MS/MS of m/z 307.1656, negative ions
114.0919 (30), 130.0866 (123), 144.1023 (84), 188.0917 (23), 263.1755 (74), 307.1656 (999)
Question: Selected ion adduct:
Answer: [M-H]-
Question: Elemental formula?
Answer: C16H24N2O4
Question: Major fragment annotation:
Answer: 263.1755 C15H23N2O2-; 144.1023 C7H14NO2-; 130.0866 C6H12NO2-
Question: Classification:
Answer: Hybrid peptides
Question: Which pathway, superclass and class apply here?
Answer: Amino acids and Peptides; Small peptides; Dipeptides
Question: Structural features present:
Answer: carboxylic acid; amide; alcohol; primary amine; benzene ring
Question: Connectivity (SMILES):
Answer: CC(C)CC(NC(=O)C(O)C(N)Cc1ccccc1)C(=O)O
Question: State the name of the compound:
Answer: Bestatin
Question: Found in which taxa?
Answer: Streptomyces olivoreticuli, Streptomyces abikoensis
Question: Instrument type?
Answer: Orbitrap ID-X
Question: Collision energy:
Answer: NCE 20
